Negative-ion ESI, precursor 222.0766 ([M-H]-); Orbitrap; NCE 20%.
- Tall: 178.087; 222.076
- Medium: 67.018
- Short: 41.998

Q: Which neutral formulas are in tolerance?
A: C6H14ClN5O2 (+1.2 ppm), C9H15F2NOS (-1.6 ppm), C11H13NO4 (-2.6 ppm), C12H14FNS (+3.5 ppm)
Q: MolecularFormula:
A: C11H13NO4
Q: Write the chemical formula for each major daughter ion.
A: 178.087 C10H12NO2-, 67.018 C4H3O-
Q: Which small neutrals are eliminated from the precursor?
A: CO2 (carbon dioxide) to 178.087
Q: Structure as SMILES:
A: O=C(O)C1CCCN(C(=O)c2ccco2)C1
